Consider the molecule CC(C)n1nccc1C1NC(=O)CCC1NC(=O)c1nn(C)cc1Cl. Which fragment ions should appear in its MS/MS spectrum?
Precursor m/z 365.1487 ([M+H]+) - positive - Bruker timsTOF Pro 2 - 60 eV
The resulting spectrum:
# Big peaks, >30%
143.0010 [C5H4ClN2O+]
# Mid-size peaks, 5-30%
119.0607 [C7H7N2+], 136.0868 [C7H10N3+]
# Small peaks, <5%
80.0365 [C4H4N2+], 81.0446 [C4H5N2+], 87.9950, 92.0492 [C6H6N+], 105.0444 [C6H5N2+], 110.0711 [C5H8N3+], 122.0723
Ion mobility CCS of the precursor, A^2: 187.0
